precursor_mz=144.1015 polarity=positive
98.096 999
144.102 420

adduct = [M+H]+
neutral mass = 143.0946
candidate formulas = C7H13NO2 (-2.8 ppm)
formula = C7H13NO2
neutral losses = CH2O2 (formic acid (or H2O + CO)) to 98.096
class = Organic acids and derivatives / Carboxylic acids and derivatives
smiles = O=C(O)C1CCCCCN1
name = azepane-2-carboxylic acid
instrument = Orbitrap ID-X
collision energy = NCE 20
